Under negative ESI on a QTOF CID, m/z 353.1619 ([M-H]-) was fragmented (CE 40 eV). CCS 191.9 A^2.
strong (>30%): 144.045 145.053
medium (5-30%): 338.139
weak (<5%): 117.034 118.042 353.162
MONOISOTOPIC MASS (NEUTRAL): 354.1692. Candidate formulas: C19H22N4O3 (0.0 ppm), C16H26ClF3N2O (+1.7 ppm), C16H29ClF2N2S (-4.6 ppm), C17H21F3N4O (+6.9 ppm); 52 CHNOPSFCl formulas within 10 ppm. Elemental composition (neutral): C19H22N4O3. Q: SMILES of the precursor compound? COc1ccc2[nH]cc(CC(=O)Nc3cnn(CC4CCCO4)c3)c2c1.
